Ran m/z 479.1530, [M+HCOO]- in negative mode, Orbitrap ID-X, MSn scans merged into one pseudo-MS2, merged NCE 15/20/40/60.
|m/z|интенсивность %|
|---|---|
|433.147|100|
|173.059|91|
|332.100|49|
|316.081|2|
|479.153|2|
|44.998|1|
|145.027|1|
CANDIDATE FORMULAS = C29H23ClN2 (-0.4 ppm), C20H32Cl2N2O2S (-3.1 ppm), C21H21F3N4O3 (-4.1 ppm); 108 CHNOPSFCl formulas within 5 ppm
FORMULA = C21H21F3N4O3
FRAGMENTS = 433.147 C21H20F3N4O3-
SMILES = Cc1nc2ccc(NCc3cccc(C(F)(F)F)c3)cc2n(CCNC(=O)CO)c1=O
